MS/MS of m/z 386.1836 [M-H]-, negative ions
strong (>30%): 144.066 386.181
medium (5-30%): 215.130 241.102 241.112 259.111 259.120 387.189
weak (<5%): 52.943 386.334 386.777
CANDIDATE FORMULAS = C19H25N5O4 (+0.6 ppm), C20H21N9 (-2.9 ppm), C12H25ClF3N9 (+9.1 ppm); 70 CHNOPSFCl formulas within 10 ppm
FORMULA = C19H25N5O4
SMILES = Cc1cc(C)nc(-n2nc(C)c(CC(=O)N3CCOC(CC(=O)O)C3)c2C)n1
INSTRUMENT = Bruker timsTOF Pro 2
COLLISION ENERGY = 20 eV
CCS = 210.6
